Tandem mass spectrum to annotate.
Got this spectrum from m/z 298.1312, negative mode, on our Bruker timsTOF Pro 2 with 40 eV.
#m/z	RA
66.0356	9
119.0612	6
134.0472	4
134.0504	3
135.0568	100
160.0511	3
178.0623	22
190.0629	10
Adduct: [M-H]-
Formula: C15H17N5O2
Name: 2-cyclopropyl-6-[2-(1H-imidazol-2-yl)pyrrolidine-1-carbonyl]-3,4-dihydropyrimidin-4-one
Smiles: O=C(c1cc(=O)[nH]c(C2CC2)n1)N1CCCC1c1ncc[nH]1
